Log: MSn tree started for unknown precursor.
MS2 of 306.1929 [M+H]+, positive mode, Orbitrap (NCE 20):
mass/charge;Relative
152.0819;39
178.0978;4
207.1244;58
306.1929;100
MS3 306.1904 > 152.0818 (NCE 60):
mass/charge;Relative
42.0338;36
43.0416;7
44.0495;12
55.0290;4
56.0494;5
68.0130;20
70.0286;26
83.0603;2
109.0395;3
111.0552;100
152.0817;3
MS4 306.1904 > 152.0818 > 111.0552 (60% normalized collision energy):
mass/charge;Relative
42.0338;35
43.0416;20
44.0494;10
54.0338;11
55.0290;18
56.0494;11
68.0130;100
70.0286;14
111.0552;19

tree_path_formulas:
C15H24N5O2+ -(C8H14N2O)-> C7H10N3O+ -(C2H3N)-> C5H7N2O+
{"formula": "C15H23N5O2", "smiles": "N1(c2cc(OC)ncn2)CCN(CC(=O)N2CCCC2)CC1"}
